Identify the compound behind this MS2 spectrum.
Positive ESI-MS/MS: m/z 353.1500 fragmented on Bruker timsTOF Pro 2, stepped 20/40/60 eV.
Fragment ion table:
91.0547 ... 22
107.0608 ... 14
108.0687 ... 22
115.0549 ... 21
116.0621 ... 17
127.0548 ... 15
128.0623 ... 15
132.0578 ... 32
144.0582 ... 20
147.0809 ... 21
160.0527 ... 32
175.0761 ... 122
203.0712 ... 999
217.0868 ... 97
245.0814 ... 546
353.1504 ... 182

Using [M+H]+, the arithmetic 353.1500 - 1.0073 gives 352.1427 Da for M.
Accurate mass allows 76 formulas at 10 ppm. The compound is C20H20N2O4 (+1.2 ppm, 12 rings plus double bonds).
Explaining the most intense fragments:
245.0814 C14H13O4+, loss of C6H8N2
217.0868 C13H13O3+, loss of C7H8N2O
203.0712 C12H11O3+, loss of C8H10N2O
175.0761 C11H11O2+, loss of C9H10N2O2
160.0527 C10H8O2+, loss of C10H13N2O2
132.0578 C9H8O+, loss of C11H13N2O3
Is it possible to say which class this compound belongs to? Coumarins and derivatives
Annotation: c1(=O)oc2cc(OC)ccc2c(C)c1CCC(=O)NCc1ccncc1, C20H20N2O4
